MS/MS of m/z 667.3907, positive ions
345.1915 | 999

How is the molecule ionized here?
[2M+Na]+
Exact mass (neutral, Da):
322.2005
Molecular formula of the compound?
C16H26N4O3
Instrument:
Bruker timsTOF Pro 2
CE:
60 eV
CCS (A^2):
269.8
